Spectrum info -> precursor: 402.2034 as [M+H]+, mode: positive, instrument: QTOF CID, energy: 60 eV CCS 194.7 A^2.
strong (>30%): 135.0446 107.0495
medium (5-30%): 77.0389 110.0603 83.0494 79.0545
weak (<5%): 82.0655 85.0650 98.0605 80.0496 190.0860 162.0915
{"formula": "C21H27N3O5", "smiles": "COC1(c2nc(C3CCOCC3)no2)CCN(C(=O)c2cc(C)ccc2O)CC1"}
